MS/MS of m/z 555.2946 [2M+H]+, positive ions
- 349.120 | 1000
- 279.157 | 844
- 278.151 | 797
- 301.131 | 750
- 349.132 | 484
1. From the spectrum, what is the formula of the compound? C14H19N3O3
2. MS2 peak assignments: 278.151 C14H20N3O3+
3. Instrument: Bruker timsTOF Pro 2
4. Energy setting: 20 eV
